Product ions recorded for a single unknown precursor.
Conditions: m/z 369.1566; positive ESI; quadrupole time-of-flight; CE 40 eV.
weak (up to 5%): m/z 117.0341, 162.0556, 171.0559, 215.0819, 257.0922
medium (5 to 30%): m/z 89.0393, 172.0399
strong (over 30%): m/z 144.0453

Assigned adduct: [M+H]+. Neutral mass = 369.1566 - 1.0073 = 368.1493 Da.
82 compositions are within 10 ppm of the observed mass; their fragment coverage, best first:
C12H20N10O2S +0.5 ppm, 100%
C11H22ClFN8O3 +1.6 ppm, 100%
C19H20N4O4 +2.4 ppm, 100%
C14H21ClN8O2 +4.7 ppm, 100%
C19H20F4N2O -5.0 ppm, 100%
Rather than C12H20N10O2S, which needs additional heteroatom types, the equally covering C19H20N4O4 is selected (+2.4 ppm, RDBE 12).
The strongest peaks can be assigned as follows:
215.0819 C12H11N2O2+, loss of C7H10N2O2
172.0399 C10H6NO2+, loss of C9H15N3O2
171.0559 C10H7N2O+, loss of C9H14N2O3
162.0556 C9H8NO2+, loss of C10H13N3O2
144.0453 C9H6NO+, loss of C10H15N3O3
Which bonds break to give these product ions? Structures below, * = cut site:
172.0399 *C(=O)c1cc2ccccc2c(=O)[nH]1
144.0453 *c1cc2ccccc2c(=O)[nH]1
Match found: C19H20N4O4 / CC(C)c1nnc(C2CN(C(=O)c3cc4ccccc4c(=O)[nH]3)CCO2)o1
